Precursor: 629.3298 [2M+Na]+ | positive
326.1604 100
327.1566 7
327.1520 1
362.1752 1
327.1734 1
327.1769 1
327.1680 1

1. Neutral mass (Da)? 303.1695
2. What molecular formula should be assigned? C15H21N5O2
3. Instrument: Bruker timsTOF Pro 2
4. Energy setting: 40 eV
5. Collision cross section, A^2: 237.4
